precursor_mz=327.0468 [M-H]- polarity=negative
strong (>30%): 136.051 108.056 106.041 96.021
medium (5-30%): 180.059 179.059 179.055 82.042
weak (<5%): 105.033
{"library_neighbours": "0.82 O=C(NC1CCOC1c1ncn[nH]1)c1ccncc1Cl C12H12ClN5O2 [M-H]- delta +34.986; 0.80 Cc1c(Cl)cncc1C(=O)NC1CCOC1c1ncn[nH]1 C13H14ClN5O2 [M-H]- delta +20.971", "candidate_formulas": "C13H11ClF2N4O2 (+0.7 ppm), C16H13ClN4S (-2.6 ppm), C21H12O2S (-5.3 ppm), C11H17ClO9 (-6.2 ppm); 101 CHNOPSFCl formulas within 10 ppm", "formula": "C13H11ClF2N4O2", "precursor_ion": "C13H10ClF2N4O2-", "smiles": "O=C(NC1CCOC1c1ncn[nH]1)c1cc(F)c(F)cc1Cl", "instrument": "Bruker timsTOF Pro 2", "collision_energy": "60 eV", "ccs": "170.9"}
